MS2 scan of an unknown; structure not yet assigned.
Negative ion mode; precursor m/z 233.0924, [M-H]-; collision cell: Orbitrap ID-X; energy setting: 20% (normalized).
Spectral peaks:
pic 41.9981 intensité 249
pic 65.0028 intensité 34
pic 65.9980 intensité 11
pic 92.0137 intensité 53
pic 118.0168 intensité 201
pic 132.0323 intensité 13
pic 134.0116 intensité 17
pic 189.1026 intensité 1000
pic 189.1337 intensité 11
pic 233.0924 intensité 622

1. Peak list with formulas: 189.1026 C11H13N2O-; 118.0168 C6H2N2O-
2. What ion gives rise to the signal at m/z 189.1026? C11H13N2O-
3. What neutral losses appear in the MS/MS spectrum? CO2 (carbon dioxide) to 189.1026
4. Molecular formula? C12H14N2O3
5. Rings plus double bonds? 7
6. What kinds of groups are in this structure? carboxylic acid; pyridine
7. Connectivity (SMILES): CC(C)(C)Cc1noc2ncc(C(=O)O)cc12
